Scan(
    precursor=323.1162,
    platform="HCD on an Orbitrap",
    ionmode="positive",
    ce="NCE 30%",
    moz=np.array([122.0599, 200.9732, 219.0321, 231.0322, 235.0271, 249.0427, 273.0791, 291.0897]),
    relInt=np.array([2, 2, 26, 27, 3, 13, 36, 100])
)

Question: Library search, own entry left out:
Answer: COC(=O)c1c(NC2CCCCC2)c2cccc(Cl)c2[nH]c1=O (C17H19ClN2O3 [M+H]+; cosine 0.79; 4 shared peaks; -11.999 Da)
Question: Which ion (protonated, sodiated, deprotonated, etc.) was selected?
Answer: [M+H]+
Question: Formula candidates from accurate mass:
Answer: C16H19ClN2O3 (+1.6 ppm), C15H19N2O4P (+2.1 ppm), C12H20F2N4S2 (-2.6 ppm); 30 CHNOPSFCl formulas within 5 ppm
Question: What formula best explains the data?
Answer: C16H19ClN2O3
Question: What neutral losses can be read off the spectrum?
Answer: CH4O (methanol) to 291.0897
Question: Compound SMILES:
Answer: COC(=O)c1c(NCCC(C)C)c2cccc(Cl)c2[nH]c1=O
Question: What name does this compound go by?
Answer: METHYL 8-CHLORO-4-[(3-METHYLBUTYL)AMINO]-2-OXO-1,2-DIHYDROQUINOLINE-3-CARBOXYLATE
